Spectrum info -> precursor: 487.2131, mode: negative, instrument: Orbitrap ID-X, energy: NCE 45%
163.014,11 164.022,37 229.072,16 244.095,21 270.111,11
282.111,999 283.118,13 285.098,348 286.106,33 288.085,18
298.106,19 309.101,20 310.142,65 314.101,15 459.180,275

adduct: [M-H]-
formula: C23H32N6O4S
precursor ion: C23H31N6O4S-
class: Benzene and substituted derivatives / Benzenesulfonamides
smiles: c1(-c2nc(=O)c3c(C)nc(CCC)n3[nH]2)cc(S(=O)(=O)N2CCN(CC)CC2)ccc1OCC
